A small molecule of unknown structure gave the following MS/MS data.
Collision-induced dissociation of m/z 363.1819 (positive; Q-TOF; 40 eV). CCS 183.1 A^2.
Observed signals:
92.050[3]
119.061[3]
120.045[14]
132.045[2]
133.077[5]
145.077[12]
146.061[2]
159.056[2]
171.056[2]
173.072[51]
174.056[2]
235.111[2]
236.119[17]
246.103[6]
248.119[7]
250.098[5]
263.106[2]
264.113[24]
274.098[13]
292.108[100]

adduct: [M+H]+
formula: C21H22N4O2
smiles: Cc1cccn2c(=O)cc(CNc3ccccc3C(=O)N3CCCC3)nc12
